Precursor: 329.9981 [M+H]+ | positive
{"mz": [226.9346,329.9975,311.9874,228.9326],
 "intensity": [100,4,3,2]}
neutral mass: 328.9899
formula: C12H12BrNO5
rdbe: 7
smiles: CN(CCC(=O)O)C(=O)c1cc2c(cc1Br)OCO2
instrument: Bruker timsTOF Pro 2
collision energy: 20 eV
ccs: 158.7
